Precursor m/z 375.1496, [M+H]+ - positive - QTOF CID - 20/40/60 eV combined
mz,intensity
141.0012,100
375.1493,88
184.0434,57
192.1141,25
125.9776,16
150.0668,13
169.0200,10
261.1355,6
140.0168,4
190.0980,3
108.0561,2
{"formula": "C18H22N4O3S", "smiles": "C1(c2ccnc(N3CCCC3)n2)CN(C(=O)c2sccc2OC)CCO1"}
